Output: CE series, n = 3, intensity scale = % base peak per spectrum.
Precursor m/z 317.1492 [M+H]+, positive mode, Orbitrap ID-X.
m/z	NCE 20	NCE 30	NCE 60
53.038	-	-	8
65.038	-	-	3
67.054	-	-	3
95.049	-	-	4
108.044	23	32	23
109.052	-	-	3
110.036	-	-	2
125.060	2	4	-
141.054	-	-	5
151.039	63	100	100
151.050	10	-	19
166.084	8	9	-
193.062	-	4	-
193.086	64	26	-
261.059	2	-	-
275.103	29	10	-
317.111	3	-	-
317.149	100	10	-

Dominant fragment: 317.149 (C17H21N2O4+) at low energy, 151.039 (C8H7O3+) at high energy.
Fragments	275.103 C14H15N2O4+; 193.086 C11H13O3+; 151.050 C7H7N2O2+; 151.039 C8H7O3+; 108.044 C6H6NO+
Formula	C17H20N2O4
Smiles	COc1cc(C(=O)NN=Cc2ccc(C)o2)ccc1OC(C)C
Name	4-isopropoxy-3-methoxy-N'-[(5-methyl-2-furyl)methylene]benzohydrazide
